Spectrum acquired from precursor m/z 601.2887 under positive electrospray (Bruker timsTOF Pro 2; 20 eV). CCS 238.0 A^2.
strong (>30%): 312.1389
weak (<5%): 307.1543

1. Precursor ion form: [2M+Na]+
2. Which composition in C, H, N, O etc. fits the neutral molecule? C14H21F2NO3
3. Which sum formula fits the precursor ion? C28H42F4N2NaO6+
